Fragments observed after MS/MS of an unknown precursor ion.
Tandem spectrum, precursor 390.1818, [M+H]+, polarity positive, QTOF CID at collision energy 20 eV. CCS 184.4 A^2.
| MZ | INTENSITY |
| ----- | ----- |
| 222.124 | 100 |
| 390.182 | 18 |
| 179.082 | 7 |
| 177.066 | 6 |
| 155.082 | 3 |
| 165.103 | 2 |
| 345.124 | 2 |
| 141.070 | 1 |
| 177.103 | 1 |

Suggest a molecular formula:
C23H23N3O3
Top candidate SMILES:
CN(C)C(=O)c1ncoc1C1C2CC1N(C(=O)Cc1ccc3ccccc3c1)C2
